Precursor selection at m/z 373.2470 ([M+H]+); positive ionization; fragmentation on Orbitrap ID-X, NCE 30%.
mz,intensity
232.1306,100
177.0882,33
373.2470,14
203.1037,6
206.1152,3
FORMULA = C18H28N8O
SMILES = CC1CCC(NC(=O)CN2CCN(c3ncnc4c3nnn4C)CC2)CC1
